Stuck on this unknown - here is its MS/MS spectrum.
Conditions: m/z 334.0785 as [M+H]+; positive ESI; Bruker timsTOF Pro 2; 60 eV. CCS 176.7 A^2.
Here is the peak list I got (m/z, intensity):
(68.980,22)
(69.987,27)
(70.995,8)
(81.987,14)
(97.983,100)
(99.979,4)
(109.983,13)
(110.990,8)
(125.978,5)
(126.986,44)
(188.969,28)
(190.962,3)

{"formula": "C13H19NO5S2", "smiles": "CC(C)CN(CCC(=O)O)C(=O)c1ccc(S(C)(=O)=O)s1", "name": "3-[1-(5-methanesulfonylthiophen-2-yl)-N-(2-methylpropyl)formamido]propanoic acid"}
